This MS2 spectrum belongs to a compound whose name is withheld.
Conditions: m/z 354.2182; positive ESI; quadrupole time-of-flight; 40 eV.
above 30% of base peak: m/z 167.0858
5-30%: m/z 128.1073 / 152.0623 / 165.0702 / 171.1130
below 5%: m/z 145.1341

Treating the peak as [M+H]+ leaves a neutral of 354.2182 - 1.0073 = 353.2109 Da.
Q: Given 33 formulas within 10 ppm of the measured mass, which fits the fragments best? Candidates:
C12H29FN7O2P +1.4 ppm, 96%
C21H27N3O2 +1.7 ppm, 100%
C11H25F2N9O2 +2.8 ppm, 96%
C17H23N9 +9.3 ppm, 78%
C26H27N -9.7 ppm, 78%
Result: C21H27N3O2 explains the most MS/MS signal at +1.7 ppm, RDBE 10.
Which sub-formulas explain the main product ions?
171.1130 C8H15N2O2+, loss of C13H13N
167.0858 C13H11+, loss of C8H17N3O2
165.0702 C13H9+, loss of C8H19N3O2
128.1073 C7H14NO+, loss of C14H14N2O
Fragments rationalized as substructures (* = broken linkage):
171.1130 *C(=O)NC(C)CN1CCOCC1
167.0858 *C(c1ccccc1)c1ccccc1
165.0702 *C(c1ccccc1)c1ccccc1
128.1073 *C(C)CN1CCOCC1
Final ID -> CC(CN1CCOCC1)NC(=O)NC(c1ccccc1)c1ccccc1 | C21H27N3O2
